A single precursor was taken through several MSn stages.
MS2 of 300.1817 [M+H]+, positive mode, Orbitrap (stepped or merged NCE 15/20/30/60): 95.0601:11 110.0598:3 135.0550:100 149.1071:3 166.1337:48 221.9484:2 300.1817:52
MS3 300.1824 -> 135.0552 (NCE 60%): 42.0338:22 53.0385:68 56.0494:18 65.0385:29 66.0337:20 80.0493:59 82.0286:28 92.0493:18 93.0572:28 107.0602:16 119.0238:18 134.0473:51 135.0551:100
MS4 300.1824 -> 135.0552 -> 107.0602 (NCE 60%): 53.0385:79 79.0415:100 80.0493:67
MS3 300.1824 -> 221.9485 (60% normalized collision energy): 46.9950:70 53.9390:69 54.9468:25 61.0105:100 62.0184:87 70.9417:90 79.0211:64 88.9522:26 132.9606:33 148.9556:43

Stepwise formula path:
C16H22N5O+ -(C9H15N3)-> C7H7N2O+ -(CO)-> C6H7N2+
Q: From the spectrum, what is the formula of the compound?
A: C16H21N5O
Q: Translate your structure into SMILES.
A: Cc1cc(NC(=O)N2CCC(Cc3cnn(C)c3)C2)ccn1
